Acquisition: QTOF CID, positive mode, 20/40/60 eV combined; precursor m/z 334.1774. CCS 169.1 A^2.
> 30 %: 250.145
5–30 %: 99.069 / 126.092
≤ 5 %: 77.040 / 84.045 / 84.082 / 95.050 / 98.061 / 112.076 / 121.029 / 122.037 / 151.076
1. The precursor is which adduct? [M+H]+
2. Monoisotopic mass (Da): 333.1689
3. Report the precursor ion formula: C17H24N3O4+
4. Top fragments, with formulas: 250.145 C14H20NO3+; 126.092 C7H12NO+; 99.069 C5H9NO+
5. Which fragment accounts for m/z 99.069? C5H9NO+
6. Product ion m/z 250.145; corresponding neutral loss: C3H4N2O
7. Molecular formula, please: C17H23N3O4
8. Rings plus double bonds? 8
9. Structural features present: methoxy, tertiary amine, benzene ring, morpholine
10. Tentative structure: COc1ccccc1OCCN1CCOC(C)C1c1nc(C)no1
